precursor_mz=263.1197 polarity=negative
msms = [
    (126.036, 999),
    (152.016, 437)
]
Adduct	[M-H]-
Candidate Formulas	C14H17FN2O2 (-1.6 ppm), C9H17F5N2O (+3.3 ppm), C16H21ClO (-4.2 ppm), C10H13FN8 (+8.5 ppm); 14 CHNOPSFCl formulas within 10 ppm
Formula	C14H17FN2O2
Smiles	c1(NCC2(O)CCCCC2)nc2c(F)cccc2o1
Instrument	Bruker timsTOF Pro 2
Collision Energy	20 eV
Ccs	163.6
